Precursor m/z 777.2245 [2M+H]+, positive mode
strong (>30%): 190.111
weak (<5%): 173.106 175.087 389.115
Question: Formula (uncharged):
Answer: C19H20N2O5S
Question: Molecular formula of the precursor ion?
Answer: C38H41N4O10S2+
Question: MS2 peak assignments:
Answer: 190.111 C11H14N2O+
Question: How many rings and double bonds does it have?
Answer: 11
Question: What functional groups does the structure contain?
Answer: ester, amide, methoxy, aniline nitrogen, sulfonamide, benzene ring
Question: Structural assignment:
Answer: COC(=O)c1ccc(S(=O)(=O)N2CCCc3cccc(NC(C)=O)c32)cc1
Question: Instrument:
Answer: Bruker timsTOF Pro 2
Question: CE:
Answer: 40 eV
Question: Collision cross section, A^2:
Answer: 274.5
